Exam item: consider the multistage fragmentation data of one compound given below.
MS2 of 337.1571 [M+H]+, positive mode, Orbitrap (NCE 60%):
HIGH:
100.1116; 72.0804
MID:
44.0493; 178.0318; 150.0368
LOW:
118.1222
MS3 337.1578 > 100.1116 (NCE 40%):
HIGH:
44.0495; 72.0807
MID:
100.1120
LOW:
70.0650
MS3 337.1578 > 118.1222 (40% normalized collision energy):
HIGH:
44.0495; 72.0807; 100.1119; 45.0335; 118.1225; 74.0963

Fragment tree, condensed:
C17H25N2O3S+ -(C11H11NO3S)-> C6H14N+
C17H25N2O3S+ -(C11H9NO2S)-> C6H16NO+
Question: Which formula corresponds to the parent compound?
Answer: C17H24N2O3S
Question: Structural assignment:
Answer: CC1(CC(=O)OCCN(CC)CC)Sc2ccccc2NC1=O
Question: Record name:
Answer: 2-(diethylamino)ethyl (2-methyl-3-oxo-3,4-dihydro-2H-1,4-benzothiazin-2-yl)acetate
